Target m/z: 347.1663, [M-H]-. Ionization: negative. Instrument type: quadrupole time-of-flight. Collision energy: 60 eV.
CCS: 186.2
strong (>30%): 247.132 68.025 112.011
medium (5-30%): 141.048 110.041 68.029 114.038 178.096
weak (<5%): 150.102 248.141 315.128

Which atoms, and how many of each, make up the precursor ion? C16H23N6OS-. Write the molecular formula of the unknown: C16H24N6OS. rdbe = 8. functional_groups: amide; tertiary amine; piperidine; thiazole. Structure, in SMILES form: CCc1nc(NC(=O)CN2CCCC(Cn3cncn3)C2)sc1C. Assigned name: N-(4-ethyl-5-methyl-1,3-thiazol-2-yl)-2-{3-[(1H-1,2,4-triazol-1-yl)methyl]piperidin-1-yl}acetamide.
